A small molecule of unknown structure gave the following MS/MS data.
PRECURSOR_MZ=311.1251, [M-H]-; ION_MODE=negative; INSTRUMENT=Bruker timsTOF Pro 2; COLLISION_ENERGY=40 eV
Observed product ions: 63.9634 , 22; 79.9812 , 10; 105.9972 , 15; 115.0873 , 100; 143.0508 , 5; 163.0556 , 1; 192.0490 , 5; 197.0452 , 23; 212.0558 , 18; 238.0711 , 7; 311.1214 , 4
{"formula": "C12H22F2N2O3S", "smiles": "CCNC(=O)C(C)NS(=O)(=O)CC1CCC(F)(F)CC1", "name": "2-[(4,4-difluorocyclohexyl)methanesulfonamido]-N-ethylpropanamide"}
